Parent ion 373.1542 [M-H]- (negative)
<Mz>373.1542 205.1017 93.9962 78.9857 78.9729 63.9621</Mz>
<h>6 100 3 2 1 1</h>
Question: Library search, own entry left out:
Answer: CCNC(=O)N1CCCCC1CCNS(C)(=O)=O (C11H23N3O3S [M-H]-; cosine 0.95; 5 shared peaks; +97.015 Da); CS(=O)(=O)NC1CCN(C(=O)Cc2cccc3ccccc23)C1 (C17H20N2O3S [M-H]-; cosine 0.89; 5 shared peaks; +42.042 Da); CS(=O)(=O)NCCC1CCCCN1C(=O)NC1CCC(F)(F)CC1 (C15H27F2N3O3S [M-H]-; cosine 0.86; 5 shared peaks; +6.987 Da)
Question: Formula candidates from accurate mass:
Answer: C15H26N4O5S (-2.4 ppm), C19H18N8O (+3.0 ppm), C14H32FN2O2PS2 (-3.2 ppm), C10H26N6O7S (+8.3 ppm); 88 CHNOPSFCl formulas within 10 ppm
Question: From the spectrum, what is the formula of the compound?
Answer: C15H26N4O5S
Question: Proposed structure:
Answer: CS(=O)(=O)NCCC1CCCCN1C(=O)NCCN1C(=O)CCC1=O
Question: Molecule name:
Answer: N-[2-(2,5-dioxopyrrolidin-1-yl)ethyl]-2-(2-methanesulfonamidoethyl)piperidine-1-carboxamide
Question: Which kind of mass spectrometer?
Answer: Bruker timsTOF Pro 2
Question: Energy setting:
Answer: 20/40/60 eV combined
Question: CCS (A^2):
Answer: 201.4
